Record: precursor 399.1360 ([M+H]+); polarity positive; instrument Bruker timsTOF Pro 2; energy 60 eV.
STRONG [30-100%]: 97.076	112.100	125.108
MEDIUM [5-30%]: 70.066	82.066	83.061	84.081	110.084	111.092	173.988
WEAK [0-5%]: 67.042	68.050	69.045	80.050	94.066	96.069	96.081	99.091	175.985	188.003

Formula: C18H24Cl2N4O2
Smiles: CC(C(=O)NC1CC1)N1CCN(CC(=O)Nc2ccc(Cl)cc2Cl)CC1
